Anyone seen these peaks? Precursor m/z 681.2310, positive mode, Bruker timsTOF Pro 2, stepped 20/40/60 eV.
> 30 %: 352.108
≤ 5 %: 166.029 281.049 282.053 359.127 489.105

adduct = [2M+Na]+
formula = C17H19N3O2S
smiles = c1ccccc1-c1[nH]c(SC2CCCCNC2=O)nc(=O)c1C
